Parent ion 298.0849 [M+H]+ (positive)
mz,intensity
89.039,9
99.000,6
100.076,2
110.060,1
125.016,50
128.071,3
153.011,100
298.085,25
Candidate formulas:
C14H16ClNO4 (+2.8 ppm), C12H18ClF2NOS (+3.5 ppm), C18H10F3N (+3.7 ppm); 47 CHNOPSFCl formulas within 10 ppm
Proposed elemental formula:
C14H16ClNO4
Which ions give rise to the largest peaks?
153.011 C8H6ClO+; 125.016 C7H6Cl+; 89.039 C7H5+
Precursor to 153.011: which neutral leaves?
C6H11NO3
Any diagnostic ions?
125.016 = chlorobenzyl
How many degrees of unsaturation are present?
7
Predicted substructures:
carboxylic acid; amide; alcohol; benzene ring; piperidine; aryl chloride
Identify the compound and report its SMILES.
Cc1ccc(C(=O)N2CCC(O)(C(=O)O)CC2)cc1Cl
Which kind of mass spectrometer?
Bruker timsTOF Pro 2
CE:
20/40/60 eV combined
Collision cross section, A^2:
167.8
